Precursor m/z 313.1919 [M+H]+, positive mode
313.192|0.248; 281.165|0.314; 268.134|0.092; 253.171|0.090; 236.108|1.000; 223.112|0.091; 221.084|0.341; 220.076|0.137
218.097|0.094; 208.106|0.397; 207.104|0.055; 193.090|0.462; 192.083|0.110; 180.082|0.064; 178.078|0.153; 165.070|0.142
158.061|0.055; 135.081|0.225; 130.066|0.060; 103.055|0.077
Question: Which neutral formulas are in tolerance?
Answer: C19H24N2O2 (+2.7 ppm), C9H25FN8OS (-3.1 ppm), C9H22F2N8O2 (+4.0 ppm), C14H30FO4P (-6.2 ppm); 25 CHNOPSFCl formulas within 10 ppm
Question: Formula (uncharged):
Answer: C19H24N2O2
Question: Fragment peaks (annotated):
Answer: 281.165 C18H21N2O+; 236.108 C16H14NO+; 221.084 C15H11NO+; 220.076 C15H10NO+; 218.097 C16H12N+; 193.090 C14H11N+; 192.083 C14H10N+; 135.081 C9H11O+
Question: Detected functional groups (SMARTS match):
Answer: amide; methoxy; tertiary amine; benzene ring
Question: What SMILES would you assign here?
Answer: COC(C)(C(=O)Nc1cccc(CN(C)C)c1)c1ccccc1
Question: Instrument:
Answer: Bruker timsTOF Pro 2
Question: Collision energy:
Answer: 20/40/60 eV combined
Question: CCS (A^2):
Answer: 186.0
